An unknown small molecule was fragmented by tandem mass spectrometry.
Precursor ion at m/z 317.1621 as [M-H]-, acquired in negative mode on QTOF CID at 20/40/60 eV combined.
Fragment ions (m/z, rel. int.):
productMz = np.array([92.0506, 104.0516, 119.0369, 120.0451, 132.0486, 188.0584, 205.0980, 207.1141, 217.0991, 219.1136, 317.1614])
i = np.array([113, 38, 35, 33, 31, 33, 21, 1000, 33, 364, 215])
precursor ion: C16H21N4O3-
formula: C16H22N4O3
groups: amide; alcohol; aniline nitrogen; benzene ring
smiles: CCc1nnc(CNc2ccc(C(=O)NC(CC)CO)cc2)o1
name: 4-{[(5-ethyl-1,3,4-oxadiazol-2-yl)methyl]amino}-N-(1-hydroxybutan-2-yl)benzamide
